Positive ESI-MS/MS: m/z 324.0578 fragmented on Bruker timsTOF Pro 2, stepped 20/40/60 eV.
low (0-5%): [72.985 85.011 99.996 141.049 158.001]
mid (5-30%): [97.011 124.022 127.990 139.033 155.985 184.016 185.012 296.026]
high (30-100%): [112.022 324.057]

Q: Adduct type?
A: [M+H]+
Q: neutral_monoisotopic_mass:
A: 323.0495
Q: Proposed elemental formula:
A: C14H14ClN3O2S
Q: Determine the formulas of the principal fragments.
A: 296.026 C12H11ClN3O2S+, 155.985 C6H3ClNO2+, 112.022 C5H6NS+
Q: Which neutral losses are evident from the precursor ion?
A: C2H4 (ethylene) to 296.026
Q: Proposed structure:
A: O=C(c1cnc(OCC)c(Cl)c1)N1CCc2ncsc2C1
